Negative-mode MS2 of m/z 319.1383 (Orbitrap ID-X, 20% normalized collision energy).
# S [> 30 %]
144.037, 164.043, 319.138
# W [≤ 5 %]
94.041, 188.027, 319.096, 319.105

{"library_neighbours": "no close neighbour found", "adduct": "[M-H]-", "candidate_formulas": "C11H16N10O2 (-0.6 ppm), C11H24N6OS2 (+0.9 ppm), C13H19F3N4O2 (-1.4 ppm), C16H18F2N4O (+2.2 ppm), C10H20N6O6 (+3.6 ppm); 17 CHNOPSFCl formulas within 5 ppm", "formula": "C13H19F3N4O2", "fragments": "164.043 C5H5F3N3-; 144.037 C5H4F2N3-", "smiles": "CC1(C)CC(NC(=O)Nc2cnn(CC(F)(F)F)c2)CCO1"}
